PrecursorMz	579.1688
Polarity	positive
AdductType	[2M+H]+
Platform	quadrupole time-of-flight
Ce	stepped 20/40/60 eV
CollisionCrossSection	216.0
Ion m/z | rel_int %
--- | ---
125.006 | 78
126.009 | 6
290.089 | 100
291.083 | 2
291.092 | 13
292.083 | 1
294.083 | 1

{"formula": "C12H19NO3S2", "precursor_ion": "C24H39N2O6S4+", "groups": "amide, sulfone, thiophene", "smiles": "CCN(C(=O)c1cscc1C)C(C)CS(C)(=O)=O"}
